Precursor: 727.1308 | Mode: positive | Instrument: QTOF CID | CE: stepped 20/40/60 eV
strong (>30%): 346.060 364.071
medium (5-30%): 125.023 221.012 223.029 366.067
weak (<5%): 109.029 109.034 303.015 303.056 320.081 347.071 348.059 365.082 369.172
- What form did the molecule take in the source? [2M+H]+
- Which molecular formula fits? C16H14ClN3O5
- Best-matching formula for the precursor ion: C32H29Cl2N6O10+
- Annotated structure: O=C(O)c1ccc(CNC(=O)c2cc(N3CCNC3=O)ccc2Cl)o1
- Which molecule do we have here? 5-({[2-chloro-5-(2-oxoimidazolidin-1-yl)phenyl]formamido}methyl)furan-2-carboxylic acid
